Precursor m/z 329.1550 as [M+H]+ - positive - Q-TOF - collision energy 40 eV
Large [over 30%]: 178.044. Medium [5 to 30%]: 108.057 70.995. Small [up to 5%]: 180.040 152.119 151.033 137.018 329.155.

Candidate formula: C16H20N6S
Inferred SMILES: Cn1ccc(-c2nc(CNc3ccnc(C(C)(C)C)n3)cs2)n1
Name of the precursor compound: 2-tert-butyl-N-{[2-(1-methyl-1H-pyrazol-3-yl)-1,3-thiazol-4-yl]methyl}pyrimidin-4-amine
